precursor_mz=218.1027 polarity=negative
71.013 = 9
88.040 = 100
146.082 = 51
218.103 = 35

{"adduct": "[M-H]-", "formula": "C9H17NO5", "fragments": "146.082 C6H12NO3-; 88.040 C3H6NO2-; 71.013 C3H3O2-", "np_class": "Amino acids and Peptides / Small peptides / Dipeptides", "smiles": "CC(C)(CO)C(O)C(=O)NCCC(=O)O", "name": "pantothenic acid", "reported_from": "Caenorhabditis elegans", "instrument": "Orbitrap ID-X", "collision_energy": "NCE 20"}
